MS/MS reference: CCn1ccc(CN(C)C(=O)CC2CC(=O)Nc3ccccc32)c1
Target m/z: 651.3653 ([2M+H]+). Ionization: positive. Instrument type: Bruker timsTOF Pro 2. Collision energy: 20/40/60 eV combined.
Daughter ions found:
300.115(1.00)
215.154(0.44)
108.079(0.44) (C7H10N+)
